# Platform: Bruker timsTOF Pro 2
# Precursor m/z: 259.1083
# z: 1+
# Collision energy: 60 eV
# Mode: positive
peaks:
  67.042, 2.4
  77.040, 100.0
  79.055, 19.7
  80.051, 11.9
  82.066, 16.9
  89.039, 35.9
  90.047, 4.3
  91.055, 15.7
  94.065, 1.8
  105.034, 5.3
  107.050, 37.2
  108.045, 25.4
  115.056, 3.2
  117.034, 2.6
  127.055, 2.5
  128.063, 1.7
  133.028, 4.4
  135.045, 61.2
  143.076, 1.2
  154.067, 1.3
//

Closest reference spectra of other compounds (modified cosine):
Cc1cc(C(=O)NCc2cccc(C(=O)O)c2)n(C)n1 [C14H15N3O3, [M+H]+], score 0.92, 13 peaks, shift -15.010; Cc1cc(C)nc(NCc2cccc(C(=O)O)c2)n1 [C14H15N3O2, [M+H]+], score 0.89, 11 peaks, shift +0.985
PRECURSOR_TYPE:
[M+H]+
Neutral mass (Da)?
258.1004
Formula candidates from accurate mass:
C7H20ClN4O2P (-0.8 ppm), C14H14N2O3 (+2.3 ppm), C10H18F3O2P (+5.3 ppm), C8H15N6O2P (+6.3 ppm), C6H19ClN6OS (-7.5 ppm); 25 CHNOPSFCl formulas within 10 ppm
What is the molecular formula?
C14H14N2O3
Which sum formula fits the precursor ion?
C14H15N2O3+
Fragment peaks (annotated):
135.045 C8H7O2+, 107.050 C7H7O+, 77.040 C6H5+
Q: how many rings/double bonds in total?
9
2D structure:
Cn1cccc1C(=O)NCc1cccc(C(=O)O)c1
